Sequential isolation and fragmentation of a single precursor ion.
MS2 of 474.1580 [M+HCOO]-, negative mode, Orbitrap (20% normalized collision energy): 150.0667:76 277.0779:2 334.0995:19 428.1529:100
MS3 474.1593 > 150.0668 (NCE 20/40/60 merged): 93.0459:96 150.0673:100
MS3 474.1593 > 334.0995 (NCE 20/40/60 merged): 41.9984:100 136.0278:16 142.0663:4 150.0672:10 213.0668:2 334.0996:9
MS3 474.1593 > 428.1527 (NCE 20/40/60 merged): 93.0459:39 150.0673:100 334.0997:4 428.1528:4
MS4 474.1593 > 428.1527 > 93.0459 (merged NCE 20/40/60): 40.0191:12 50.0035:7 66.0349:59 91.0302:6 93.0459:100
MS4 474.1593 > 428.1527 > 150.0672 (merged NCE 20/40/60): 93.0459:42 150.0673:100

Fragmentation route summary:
C25H21FN5O4- -(C18H13FN2O3)-> C7H8N3O-
C25H21FN5O4- -(C6H8N2O2)-> C19H13FN3O2-
C25H21FN5O4- -(CH2O2)-> C24H19FN5O2- -(C19H14FN3O2)-> C5H5N2-
C25H21FN5O4- -(CH2O2)-> C24H19FN5O2- -(C17H11FN2O)-> C7H8N3O-
Q: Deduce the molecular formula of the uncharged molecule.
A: C24H20FN5O2
Q: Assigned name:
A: 2-[3-(4-fluorophenyl)-1-phenyl-1H-pyrazol-4-yl]-N-{[(pyridin-3-yl)carbamoyl]methyl}acetamide
Q: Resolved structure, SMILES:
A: O=C(Cc1cn(-c2ccccc2)nc1-c1ccc(F)cc1)NCC(=O)Nc1cccnc1
